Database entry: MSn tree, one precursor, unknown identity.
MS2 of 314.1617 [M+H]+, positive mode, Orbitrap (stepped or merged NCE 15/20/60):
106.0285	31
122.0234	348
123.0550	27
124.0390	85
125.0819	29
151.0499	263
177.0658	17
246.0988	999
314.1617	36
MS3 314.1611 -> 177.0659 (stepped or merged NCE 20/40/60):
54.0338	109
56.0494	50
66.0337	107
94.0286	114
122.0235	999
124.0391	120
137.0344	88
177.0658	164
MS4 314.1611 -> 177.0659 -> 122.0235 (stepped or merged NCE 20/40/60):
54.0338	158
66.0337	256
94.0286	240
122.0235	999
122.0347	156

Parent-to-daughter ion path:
C16H20N5O2+ -(C7H11N3)-> C9H9N2O2+ -(C3H5N)-> C6H4NO2+
Predicted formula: C16H19N5O2. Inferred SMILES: O=C(c1ccc(OC2CCCC2)nc1)N1CC(n2nccn2)C1.
